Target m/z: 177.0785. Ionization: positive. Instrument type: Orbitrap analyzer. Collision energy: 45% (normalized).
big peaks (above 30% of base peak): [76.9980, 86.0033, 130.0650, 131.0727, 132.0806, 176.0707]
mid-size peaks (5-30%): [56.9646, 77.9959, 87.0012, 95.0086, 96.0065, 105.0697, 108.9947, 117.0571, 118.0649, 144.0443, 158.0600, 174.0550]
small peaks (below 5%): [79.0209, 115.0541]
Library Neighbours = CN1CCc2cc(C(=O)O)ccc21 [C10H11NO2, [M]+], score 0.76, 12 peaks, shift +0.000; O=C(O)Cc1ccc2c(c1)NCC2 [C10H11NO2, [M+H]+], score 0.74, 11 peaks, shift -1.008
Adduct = [M]+
Formula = C10H11NO2
Fragments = 176.0707 C10H10NO2+, 132.0806 C9H10N+, 131.0727 C9H9N+, 130.0650 C9H8N+, 117.0571 C8H7N+
Smiles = O=C(O)c1cccc2c1CCCN2
